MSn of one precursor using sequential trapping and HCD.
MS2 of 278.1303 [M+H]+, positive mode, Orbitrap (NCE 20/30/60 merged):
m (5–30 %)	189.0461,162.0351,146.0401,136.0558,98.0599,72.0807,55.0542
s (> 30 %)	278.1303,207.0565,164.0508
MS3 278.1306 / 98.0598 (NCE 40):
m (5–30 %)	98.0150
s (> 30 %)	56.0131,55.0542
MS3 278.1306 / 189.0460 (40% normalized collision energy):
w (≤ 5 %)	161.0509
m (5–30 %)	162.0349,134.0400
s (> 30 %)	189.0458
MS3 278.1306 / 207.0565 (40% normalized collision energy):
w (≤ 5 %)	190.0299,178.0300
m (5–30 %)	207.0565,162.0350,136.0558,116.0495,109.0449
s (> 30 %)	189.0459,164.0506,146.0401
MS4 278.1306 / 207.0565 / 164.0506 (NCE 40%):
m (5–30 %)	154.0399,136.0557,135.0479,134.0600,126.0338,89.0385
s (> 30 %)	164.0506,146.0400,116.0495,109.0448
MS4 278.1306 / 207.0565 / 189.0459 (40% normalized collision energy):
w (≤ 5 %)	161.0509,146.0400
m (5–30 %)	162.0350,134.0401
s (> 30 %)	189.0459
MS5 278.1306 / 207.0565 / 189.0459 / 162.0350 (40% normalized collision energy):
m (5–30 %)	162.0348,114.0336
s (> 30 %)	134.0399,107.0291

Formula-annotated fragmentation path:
C14H17FN3O2+, minus C9H9FN2O gives C5H8NO+
C14H17FN3O2+, minus C4H11NO gives C10H6FN2O+
C14H17FN3O2+, minus C4H9N gives C10H8FN2O2+, minus CHNO gives C9H7FNO+
C14H17FN3O2+, minus C4H9N gives C10H8FN2O2+, minus H2O gives C10H6FN2O+, minus CHN gives C9H5FNO+
Proposed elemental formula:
C14H16FN3O2
What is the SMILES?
O=C1NCCc2c1ccc(NC(=O)N1CCCC1)c2F
